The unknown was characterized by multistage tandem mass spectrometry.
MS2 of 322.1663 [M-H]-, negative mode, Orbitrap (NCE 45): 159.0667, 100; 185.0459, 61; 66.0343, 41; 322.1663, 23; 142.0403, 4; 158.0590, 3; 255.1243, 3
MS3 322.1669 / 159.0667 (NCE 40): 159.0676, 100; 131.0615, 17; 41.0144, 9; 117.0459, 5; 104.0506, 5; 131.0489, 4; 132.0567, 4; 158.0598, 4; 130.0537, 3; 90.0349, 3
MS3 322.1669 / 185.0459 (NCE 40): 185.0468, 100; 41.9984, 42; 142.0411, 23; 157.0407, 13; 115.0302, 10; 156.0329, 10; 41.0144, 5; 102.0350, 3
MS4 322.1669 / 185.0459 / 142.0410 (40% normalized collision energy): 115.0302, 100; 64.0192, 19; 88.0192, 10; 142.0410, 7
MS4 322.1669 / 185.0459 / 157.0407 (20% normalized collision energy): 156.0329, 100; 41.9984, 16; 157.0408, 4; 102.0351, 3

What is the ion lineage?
C18H20N5O-, minus C10H13NO gives C8H7N4-
C18H20N5O-, minus C9H15N gives C9H5N4O-, minus CHNO gives C8H4N3-
C18H20N5O-, minus C9H15N gives C9H5N4O-, minus N2 gives C9H5N2O-
Give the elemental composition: C18H21N5O
Suggested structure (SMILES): CC(C)CC(C(=O)Nc1cccc(-c2ncn[nH]2)c1)n1cccc1
